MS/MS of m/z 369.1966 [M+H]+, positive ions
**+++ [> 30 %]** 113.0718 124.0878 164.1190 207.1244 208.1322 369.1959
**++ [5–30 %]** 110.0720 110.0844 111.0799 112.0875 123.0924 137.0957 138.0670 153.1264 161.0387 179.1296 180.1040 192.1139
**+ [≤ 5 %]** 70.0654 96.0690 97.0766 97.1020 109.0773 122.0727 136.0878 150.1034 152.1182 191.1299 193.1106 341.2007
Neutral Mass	368.1882
Formula	C17H28N4O3S
Precursor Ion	C17H29N4O3S+
Name	1-cyclohexyl-N-[1-(1,3-dimethyl-1H-pyrazol-5-yl)-2-oxopiperidin-3-yl]methanesulfonamide
Smiles	Cc1cc(N2CCCC(NS(=O)(=O)CC3CCCCC3)C2=O)n(C)n1
Instrument	Bruker timsTOF Pro 2
Collision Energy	40 eV
Ccs	192.6
